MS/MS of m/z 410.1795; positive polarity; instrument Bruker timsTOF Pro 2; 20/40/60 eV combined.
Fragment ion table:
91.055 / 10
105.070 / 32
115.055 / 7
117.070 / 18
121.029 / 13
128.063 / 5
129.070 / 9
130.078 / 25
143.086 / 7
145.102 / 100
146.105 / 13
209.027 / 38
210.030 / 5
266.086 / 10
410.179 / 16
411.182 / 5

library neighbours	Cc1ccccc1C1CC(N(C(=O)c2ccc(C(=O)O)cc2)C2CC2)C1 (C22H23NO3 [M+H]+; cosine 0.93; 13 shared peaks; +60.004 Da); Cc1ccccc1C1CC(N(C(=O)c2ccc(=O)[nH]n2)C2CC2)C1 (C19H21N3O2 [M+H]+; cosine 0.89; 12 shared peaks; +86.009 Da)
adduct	[M+H]+
neutral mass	409.1712
candidate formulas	C16H26ClF6N3 (+0.7 ppm), C11H26F3N7O4S (+0.8 ppm), C24H27NO3S (+2.6 ppm); 109 CHNOPSFCl formulas within 10 ppm
formula	C24H27NO3S
precursor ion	C24H28NO3S+
fragments	209.027 C10H9O3S+, 145.102 C11H13+, 130.078 C10H10+, 117.070 C9H9+, 105.070 C8H9+
diagnostic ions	91.055 = benzyl/tropylium
groups	amide, sulfone, benzene ring
smiles	Cc1ccccc1C1CC(N(C(=O)c2ccc(S(=O)(=O)C3CC3)cc2)C2CC2)C1
